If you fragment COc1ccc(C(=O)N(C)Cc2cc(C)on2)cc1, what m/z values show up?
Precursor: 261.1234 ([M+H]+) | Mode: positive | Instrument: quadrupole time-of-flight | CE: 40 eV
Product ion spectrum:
| m/z | Abundance | annotation |
| :--- | :--- | :--- |
| 77.0385 | 28 | C6H5+ |
| 79.0542 | 3 | C6H7+ |
| 92.0256 | 11 | C6H4O+ |
| 107.0492 | 20 | C7H7O+ |
| 135.0447 | 100 | C8H7O2+ |
Ion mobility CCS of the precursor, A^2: 156.4
